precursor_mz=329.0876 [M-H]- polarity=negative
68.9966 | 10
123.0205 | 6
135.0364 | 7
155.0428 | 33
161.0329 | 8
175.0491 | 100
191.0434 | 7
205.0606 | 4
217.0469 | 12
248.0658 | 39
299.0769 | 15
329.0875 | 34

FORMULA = C13H13F3N4O3
GROUPS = amide; pyrazole; trifluoromethyl
SMILES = O=C(Cn1nc(C(F)(F)F)c2c1CCOC2)NCc1cocn1
INSTRUMENT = Bruker timsTOF Pro 2
COLLISION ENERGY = 20/40/60 eV combined
CCS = 170.1
